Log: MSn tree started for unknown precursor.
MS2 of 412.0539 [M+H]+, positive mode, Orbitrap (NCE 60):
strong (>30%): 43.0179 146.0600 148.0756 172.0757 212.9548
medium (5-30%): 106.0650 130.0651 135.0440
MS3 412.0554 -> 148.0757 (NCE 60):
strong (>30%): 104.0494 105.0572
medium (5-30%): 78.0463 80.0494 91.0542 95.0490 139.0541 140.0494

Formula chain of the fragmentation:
C21H19BrNO3+ -(C12H9BrO2)-> C9H10NO+
- Suggest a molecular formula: C21H18BrNO3
- Molecule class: Hydroquinolines
- Common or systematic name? GPR30 Agonist, G-1
- SMILES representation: CC(=O)c1ccc2c(c1)C1C=CCC1C(c1cc3c(cc1Br)OCO3)N2
